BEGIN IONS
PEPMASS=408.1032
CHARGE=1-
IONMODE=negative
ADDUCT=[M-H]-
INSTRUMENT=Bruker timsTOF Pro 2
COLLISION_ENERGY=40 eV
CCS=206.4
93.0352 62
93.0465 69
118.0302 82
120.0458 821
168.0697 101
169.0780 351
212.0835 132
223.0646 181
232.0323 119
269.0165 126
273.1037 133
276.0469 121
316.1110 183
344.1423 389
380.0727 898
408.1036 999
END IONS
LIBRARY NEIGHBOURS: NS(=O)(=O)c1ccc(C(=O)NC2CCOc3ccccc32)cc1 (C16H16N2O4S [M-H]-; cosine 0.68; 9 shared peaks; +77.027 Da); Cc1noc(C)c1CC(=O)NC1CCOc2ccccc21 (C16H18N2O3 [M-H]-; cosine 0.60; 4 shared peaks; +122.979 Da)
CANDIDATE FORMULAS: C21H25ClFNS2 (+0.9 ppm), C21H19N3O4S (+2.1 ppm), C13H23F3NO8P (-2.1 ppm), C11H26ClFN5O4PS (-2.7 ppm), C14H26ClF2NO6S (-8.0 ppm); 185 CHNOPSFCl formulas within 10 ppm
FORMULA: C21H19N3O4S
FRAGMENTS: 380.0727 C19H14N3O4S-, 223.0646 C14H9NO2-, 120.0458 C7H6NO-, 118.0302 C7H4NO-, 93.0465 C5H5N2-
RDBE: 14
SMILES: O=C(NC1CCOc2ccccc21)c1ccc(S(=O)(=O)Nc2ccncc2)cc1
